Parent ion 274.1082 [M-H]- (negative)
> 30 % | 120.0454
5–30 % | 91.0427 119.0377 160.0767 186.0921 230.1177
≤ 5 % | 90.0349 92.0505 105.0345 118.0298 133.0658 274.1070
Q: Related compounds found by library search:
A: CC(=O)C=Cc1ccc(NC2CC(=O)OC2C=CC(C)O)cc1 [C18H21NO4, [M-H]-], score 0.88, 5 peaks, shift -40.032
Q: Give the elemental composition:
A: C15H17NO4
Q: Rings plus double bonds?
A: 8
Q: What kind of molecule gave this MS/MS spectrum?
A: Benzene and substituted derivatives / Benzoyl derivatives
Q: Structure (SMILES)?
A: CC(O)C=CC1OC(=O)CC1Nc1ccc(C=O)cc1
Q: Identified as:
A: Obscurolide A2
Q: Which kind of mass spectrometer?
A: Orbitrap ID-X, MSn scans merged into one pseudo-MS2
Q: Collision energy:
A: NCE 20/30/40/60 merged
